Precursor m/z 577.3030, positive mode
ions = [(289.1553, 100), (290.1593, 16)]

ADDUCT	[2M+H]+
NEUTRAL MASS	288.1474
FORMULA	C16H20N2O3
FRAGMENTS	289.1553 C16H21N2O3+
RDBE	8
INSTRUMENT	Bruker timsTOF Pro 2
COLLISION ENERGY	20 eV
CCS	230.4
